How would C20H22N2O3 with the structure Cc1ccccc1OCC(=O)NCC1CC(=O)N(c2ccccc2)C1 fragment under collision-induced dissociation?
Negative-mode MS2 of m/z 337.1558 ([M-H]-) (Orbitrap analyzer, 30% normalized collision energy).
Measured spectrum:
337.1563 <28>
279.1505 <100>
174.0921 <9>
164.0713 <22>
160.0763 <13>
107.0498 <92>
106.0657 <18>
